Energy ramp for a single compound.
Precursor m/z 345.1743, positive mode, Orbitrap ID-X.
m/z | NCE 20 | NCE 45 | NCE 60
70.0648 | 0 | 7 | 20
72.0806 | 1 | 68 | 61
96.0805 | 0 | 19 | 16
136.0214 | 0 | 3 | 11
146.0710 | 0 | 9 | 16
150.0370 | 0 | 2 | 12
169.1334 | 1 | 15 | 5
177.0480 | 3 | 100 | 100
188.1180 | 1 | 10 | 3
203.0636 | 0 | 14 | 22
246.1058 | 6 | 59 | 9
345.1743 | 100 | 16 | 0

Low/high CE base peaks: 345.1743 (C18H25N4OS+) / 177.0480 (C9H9N2S+).
1. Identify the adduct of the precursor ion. [M+H]+
2. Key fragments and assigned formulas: 246.1058 C13H16N3S+, 203.0636 C11H11N2S+, 177.0480 C9H9N2S+, 169.1334 C9H17N2O+, 146.0710 C8H8N3+, 136.0214 C7H6NS+, 96.0805 C6H10N+, 72.0806 C4H10N+
3. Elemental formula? C18H24N4OS
4. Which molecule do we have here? 3-[4-(1,3-benzothiazol-2-yl)piperazin-1-yl]-1-(propan-2-yl)pyrrolidin-2-one
5. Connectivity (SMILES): CC(C)N1CCC(N2CCN(c3nc4ccccc4s3)CC2)C1=O
